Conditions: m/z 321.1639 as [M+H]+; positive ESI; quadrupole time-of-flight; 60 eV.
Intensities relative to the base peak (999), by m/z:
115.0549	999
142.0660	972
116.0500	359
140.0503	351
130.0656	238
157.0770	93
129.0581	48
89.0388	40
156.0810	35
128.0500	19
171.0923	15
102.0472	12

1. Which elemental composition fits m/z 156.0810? C11H10N+
2. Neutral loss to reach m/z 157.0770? C7H16O2S
3. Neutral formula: C17H24N2O2S
4. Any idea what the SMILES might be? CC(C)(C)N(CCS(C)(=O)=O)Cc1ccc2ccccc2n1
